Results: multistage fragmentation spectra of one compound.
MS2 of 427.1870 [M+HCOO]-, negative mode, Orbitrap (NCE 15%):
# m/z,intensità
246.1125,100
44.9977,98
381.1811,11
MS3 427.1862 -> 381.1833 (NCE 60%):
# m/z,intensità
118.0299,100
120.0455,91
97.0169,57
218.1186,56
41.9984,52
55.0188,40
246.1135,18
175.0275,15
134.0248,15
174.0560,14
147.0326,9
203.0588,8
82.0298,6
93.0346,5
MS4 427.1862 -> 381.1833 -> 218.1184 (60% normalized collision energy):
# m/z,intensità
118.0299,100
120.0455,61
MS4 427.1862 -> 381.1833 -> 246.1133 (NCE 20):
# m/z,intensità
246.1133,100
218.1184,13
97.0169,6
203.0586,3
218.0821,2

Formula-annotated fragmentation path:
C23H27N2O6- -(CH2O2)-> C22H25N2O4- -(C9H9NO2)-> C13H16NO2-
C23H27N2O6- -(CH2O2)-> C22H25N2O4- -(C8H9NO)-> C14H16NO3-
Give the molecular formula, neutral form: C22H26N2O4. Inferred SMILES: c1cc(OCCC)ccc1CNC(=O)C1CC(=O)N(c2ccc(OC)cc2)C1.
